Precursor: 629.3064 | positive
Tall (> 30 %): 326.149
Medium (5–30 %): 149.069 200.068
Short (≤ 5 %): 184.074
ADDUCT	[2M+Na]+
FORMULA	C16H21N3O3
RDBE	8
SMILES	CCCCC(=O)Nc1nonc1-c1ccc(OC(C)C)cc1
NAME	N-{4-[4-(propan-2-yloxy)phenyl]-1,2,5-oxadiazol-3-yl}pentanamide
INSTRUMENT	Bruker timsTOF Pro 2
COLLISION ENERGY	40 eV
CCS	277.9
